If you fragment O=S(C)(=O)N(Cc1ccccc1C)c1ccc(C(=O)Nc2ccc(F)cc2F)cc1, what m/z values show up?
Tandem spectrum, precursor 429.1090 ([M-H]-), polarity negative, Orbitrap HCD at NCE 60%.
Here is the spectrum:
over 30%: 227.061. 5 to 30%: 63.962,78.985,136.019,225.045,226.053,239.061,329.108.
